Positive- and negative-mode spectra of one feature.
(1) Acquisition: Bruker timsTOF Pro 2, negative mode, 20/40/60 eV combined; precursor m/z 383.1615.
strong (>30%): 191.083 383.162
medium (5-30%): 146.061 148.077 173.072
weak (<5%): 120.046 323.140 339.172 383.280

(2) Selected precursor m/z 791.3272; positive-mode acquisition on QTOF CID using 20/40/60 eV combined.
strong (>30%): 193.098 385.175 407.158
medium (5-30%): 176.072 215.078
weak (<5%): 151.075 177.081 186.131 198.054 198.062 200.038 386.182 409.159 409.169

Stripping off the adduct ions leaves 384.1688 from 383.1615 as [M-H]-; 384.1690 from 791.3272 as [2M+Na]+.
Q: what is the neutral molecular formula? C21H24N2O5
Which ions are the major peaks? from the [M-H]- precursor, 323.140 C19H19N2O3-; 191.083 C10H11N2O2-; 173.072 C10H9N2O-; 148.077 C9H10NO-; 146.061 C9H8NO-
What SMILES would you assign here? COc1cccc(C(C)(CC(=O)O)NC(=O)c2cc3c([nH]c2=O)CCCC3)c1
